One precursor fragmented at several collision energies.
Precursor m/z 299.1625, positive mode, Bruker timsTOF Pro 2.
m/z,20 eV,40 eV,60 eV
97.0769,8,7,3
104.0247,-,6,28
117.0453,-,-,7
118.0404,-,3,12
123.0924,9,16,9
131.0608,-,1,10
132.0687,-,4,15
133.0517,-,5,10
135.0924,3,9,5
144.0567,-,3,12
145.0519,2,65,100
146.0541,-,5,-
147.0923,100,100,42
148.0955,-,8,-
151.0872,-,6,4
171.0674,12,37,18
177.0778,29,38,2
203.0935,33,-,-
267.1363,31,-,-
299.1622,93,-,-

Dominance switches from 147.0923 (C9H11N2+) to 145.0519 (C7H5N4+) across the collision energy range.
- What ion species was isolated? [M+H]+
- Assign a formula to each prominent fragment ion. 267.1363 C14H15N6+; 203.0935 C10H11N4O+; 177.0778 C8H9N4O+; 171.0674 C9H7N4+; 147.0923 C9H11N2+; 145.0519 C7H5N4+; 144.0567 C8H6N3+; 133.0517 C6H5N4+
- What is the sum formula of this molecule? C15H18N6O
- Structure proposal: n1c(C#N)ccnc1N1CC(OC)CC1c1nc(C)c(C)[nH]1
